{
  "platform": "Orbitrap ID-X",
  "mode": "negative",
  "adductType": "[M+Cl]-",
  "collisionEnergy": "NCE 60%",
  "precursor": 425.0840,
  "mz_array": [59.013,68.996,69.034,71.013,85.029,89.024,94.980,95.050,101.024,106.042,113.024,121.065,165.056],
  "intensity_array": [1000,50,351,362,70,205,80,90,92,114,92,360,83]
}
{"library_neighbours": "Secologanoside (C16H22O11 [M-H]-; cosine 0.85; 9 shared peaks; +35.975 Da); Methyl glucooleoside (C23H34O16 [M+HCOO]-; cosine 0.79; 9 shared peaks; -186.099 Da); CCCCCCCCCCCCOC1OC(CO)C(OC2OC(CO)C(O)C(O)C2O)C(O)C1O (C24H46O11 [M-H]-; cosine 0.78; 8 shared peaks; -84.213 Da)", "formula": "C16H22O11", "diagnostic_ions": "113.024 = hexuronic-acid or hexose ring fragment; 59.013 = acetate or sugar cross-ring ion", "class": "Organooxygen compounds", "smiles": "CC1OC(=O)CC2C(C(=O)O)=COC(OC3OC(CO)C(O)C(O)C3O)C12", "main_family": "Oleaceae"}
